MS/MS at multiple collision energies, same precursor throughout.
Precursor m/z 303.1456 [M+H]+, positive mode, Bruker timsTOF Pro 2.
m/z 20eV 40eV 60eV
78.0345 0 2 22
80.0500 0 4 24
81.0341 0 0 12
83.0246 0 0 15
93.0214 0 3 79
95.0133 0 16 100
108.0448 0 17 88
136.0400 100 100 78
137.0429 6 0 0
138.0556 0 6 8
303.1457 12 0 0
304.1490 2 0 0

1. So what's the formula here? C15H18N4O3
2. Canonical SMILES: c1nc(OC)ccc1C(=O)N1CCC(c2nc(C)no2)CC1
3. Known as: 2-methoxy-5-[4-(3-methyl-1,2,4-oxadiazol-5-yl)piperidine-1-carbonyl]pyridine
